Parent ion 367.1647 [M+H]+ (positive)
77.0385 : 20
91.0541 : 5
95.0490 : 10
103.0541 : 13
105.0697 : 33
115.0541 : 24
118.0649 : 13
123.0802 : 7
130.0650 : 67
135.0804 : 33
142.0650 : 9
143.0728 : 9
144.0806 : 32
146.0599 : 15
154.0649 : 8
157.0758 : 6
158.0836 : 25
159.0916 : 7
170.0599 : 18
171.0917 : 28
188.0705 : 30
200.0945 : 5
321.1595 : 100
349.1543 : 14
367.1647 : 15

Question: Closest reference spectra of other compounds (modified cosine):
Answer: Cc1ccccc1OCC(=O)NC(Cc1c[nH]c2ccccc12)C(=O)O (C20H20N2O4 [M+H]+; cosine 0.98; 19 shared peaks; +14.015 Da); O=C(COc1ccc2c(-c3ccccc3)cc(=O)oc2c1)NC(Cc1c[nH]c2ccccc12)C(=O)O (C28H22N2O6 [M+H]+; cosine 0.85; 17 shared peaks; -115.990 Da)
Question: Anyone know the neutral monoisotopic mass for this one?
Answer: 366.1580
Question: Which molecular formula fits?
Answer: C21H22N2O4
Question: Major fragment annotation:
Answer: 321.1595 C20H21N2O2+, 188.0705 C11H10NO2+, 171.0917 C11H11N2+, 158.0836 C10H10N2+, 144.0806 C10H10N+, 135.0804 C9H11O+, 130.0650 C9H8N+, 105.0697 C8H9+
Question: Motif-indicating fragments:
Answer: 130.0650 = indolylmethyl (quinolinium), 77.0385 = phenyl
Question: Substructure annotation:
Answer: carboxylic acid; amide; benzene ring; indole
Question: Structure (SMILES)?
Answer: Cc1ccc(C)c(OCC(=O)NC(Cc2c[nH]c3ccccc23)C(=O)O)c1
Question: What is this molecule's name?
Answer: 2-[2-(2,5-dimethylphenoxy)acetamido]-3-(1H-indol-3-yl)propanoicacid
Question: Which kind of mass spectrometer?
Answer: Orbitrap ID-X, MSn scans merged into one pseudo-MS2
Question: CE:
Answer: merged NCE 15/20/40/60
